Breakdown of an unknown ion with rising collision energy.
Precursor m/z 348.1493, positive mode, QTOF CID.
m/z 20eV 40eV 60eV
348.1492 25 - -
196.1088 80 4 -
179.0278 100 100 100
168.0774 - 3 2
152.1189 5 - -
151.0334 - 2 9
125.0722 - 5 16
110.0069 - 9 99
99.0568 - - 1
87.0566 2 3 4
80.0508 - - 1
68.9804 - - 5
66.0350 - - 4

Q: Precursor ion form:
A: [M+H]+
Q: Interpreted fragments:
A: 196.1088 C9H14N3O2+; 179.0278 C8H7N2OS+; 125.0722 C6H9N2O+
Q: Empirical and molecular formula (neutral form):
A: C16H21N5O2S
Q: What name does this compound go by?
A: 1-(1-{1,3-dimethyl-1H-thieno[2,3-c]pyrazole-5-carbonyl}piperidin-4-yl)imidazolidin-2-one
Q: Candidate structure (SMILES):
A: N1CCN(C2CCN(C(=O)c3cc4c(C)nn(C)c4s3)CC2)C1=O
